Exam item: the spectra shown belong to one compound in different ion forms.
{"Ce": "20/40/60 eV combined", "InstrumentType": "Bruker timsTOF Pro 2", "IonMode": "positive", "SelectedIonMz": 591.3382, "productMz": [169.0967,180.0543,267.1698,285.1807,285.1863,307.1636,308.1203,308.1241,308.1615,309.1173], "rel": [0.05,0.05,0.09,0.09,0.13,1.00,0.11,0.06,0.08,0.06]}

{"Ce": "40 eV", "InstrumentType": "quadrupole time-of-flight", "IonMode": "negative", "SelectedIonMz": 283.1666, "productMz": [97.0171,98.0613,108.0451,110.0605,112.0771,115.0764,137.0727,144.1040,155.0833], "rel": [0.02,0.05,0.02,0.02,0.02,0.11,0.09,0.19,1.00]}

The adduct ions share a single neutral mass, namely 284.1745 from 591.3382 as [2M+Na]+, 284.1739 from 283.1666 as [M-H]-.
formula	C14H24N2O4
fragments	from the [2M+Na]+ precursor, 307.1636 C14H24N2NaO4+; 267.1698 C14H23N2O3+; 169.0967 C8H13N2O2+
name	4-methyl-2-{[(1-methyl-2-oxopiperidin-4-yl)formamido]methyl}pentanoic acid
smiles	CC(C)CC(CNC(=O)C1CCN(C)C(=O)C1)C(=O)O
